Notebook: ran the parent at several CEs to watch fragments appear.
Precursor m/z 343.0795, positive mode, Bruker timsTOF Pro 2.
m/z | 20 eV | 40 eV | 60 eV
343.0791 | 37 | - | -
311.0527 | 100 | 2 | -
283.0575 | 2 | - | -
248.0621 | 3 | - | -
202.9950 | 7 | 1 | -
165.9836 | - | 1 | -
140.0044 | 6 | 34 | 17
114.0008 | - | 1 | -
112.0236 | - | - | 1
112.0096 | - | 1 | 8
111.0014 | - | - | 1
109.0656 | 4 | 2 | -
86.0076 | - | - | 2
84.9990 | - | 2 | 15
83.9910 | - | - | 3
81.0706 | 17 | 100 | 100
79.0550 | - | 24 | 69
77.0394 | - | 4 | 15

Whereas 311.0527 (C13H15N2O3S2+) is the most intense fragment under gentle conditions, 81.0706 (C6H9+) prevails under harsh ones.
Q: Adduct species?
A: [M+H]+
Q: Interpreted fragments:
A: 311.0527 C13H15N2O3S2+, 81.0706 C6H9+, 79.0550 C6H7+, 77.0394 C6H5+
Q: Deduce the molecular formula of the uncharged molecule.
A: C14H18N2O4S2
Q: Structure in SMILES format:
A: c1(-c2noc(C3CCCC(OC)C3)n2)ccsc1S(C)(=O)=O
